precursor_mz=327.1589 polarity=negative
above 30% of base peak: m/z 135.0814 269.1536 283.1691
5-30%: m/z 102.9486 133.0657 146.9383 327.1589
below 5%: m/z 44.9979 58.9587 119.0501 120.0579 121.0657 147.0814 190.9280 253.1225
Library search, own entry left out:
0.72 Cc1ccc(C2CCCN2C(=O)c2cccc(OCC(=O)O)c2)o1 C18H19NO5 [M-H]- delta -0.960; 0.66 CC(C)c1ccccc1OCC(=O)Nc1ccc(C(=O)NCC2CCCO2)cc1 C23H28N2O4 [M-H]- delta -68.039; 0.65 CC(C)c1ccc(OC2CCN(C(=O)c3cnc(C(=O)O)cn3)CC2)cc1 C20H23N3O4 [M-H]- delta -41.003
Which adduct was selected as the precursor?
[M-H]-
Which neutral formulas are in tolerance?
C10H22F2N6O4 (-2.7 ppm), C18H26F2OS (-3.2 ppm), C20H24O4 (-3.9 ppm); 21 CHNOPSFCl formulas within 5 ppm
Formula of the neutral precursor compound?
C20H24O4
Major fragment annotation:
283.1691 C19H23O2-; 269.1536 C18H21O2-; 135.0814 C9H11O-; 133.0657 C9H9O-; 121.0657 C8H9O-
Predicted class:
Benzene and substituted derivatives / Diphenylmethanes
Can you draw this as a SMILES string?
Cc1cc(OCC(=O)O)cc(C)c1Cc1ccc(O)c(C(C)C)c1
Putative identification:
Sobetirome
Instrument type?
Orbitrap ID-X, MSn scans merged into one pseudo-MS2
Which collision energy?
merged NCE 20/30/40/60
